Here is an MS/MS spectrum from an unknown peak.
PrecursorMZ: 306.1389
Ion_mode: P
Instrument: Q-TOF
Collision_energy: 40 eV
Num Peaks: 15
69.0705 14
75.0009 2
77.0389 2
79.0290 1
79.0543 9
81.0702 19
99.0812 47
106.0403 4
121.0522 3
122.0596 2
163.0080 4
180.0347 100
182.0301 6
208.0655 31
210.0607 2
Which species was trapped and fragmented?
[M+H]+
Formula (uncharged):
C14H19N5OS
Deduced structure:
CCn1c(SCC2CCOCC2)nnc1-c1cnccn1
